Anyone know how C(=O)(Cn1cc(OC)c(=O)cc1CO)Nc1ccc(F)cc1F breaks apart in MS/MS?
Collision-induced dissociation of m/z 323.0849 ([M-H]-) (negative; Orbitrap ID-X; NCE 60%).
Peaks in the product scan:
128.031, 100.0; 138.055, 53.3; 124.040, 46.0; 135.032, 39.1; 109.016, 36.8; 122.024, 23.1; 123.032, 20.2; 96.045, 18.7
